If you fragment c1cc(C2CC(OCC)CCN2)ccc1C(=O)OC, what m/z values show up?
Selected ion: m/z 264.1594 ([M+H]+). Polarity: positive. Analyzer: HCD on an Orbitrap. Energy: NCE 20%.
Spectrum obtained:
strong, > 30 % at m/z 264.159 / 218.117 / 189.091 / 175.075 / 73.065 / 58.065.
medium, 5–30 % at m/z 221.117 / 145.101.
